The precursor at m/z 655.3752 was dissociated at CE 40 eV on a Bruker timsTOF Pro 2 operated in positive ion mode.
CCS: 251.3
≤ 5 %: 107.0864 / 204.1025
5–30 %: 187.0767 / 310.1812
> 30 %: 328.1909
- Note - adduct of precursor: [2M+H]+
- So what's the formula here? C20H25NO3
- Putative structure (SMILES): C1CCC2(C1)C(O)CCN2C(=O)c1coc2ccc(C(C)C)cc12
